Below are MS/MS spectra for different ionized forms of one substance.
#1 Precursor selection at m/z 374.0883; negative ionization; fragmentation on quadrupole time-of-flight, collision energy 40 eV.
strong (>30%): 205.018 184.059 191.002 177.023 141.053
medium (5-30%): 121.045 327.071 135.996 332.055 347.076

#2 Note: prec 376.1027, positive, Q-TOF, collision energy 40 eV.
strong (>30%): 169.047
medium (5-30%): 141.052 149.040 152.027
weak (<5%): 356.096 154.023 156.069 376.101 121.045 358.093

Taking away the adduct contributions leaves 375.0956 from 374.0883 as [M-H]-, 375.0954 from 376.1027 as [M+H]+.
So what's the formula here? C19H16ClF2N3O. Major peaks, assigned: from the [M-H]- precursor, 205.018 C10H6ClN2O-, 184.059 C9H8F2NO-, 177.023 C9H6ClN2-, 141.053 C8H7F2-, 121.045 C8H6F-. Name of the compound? N-[1-(4-chlorophenyl)-5-methyl-1H-pyrazol-4-yl]-4-(1,1-difluoroethyl)benzamide. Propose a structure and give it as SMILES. Cc1c(NC(=O)c2ccc(C(C)(F)F)cc2)cnn1-c1ccc(Cl)cc1.
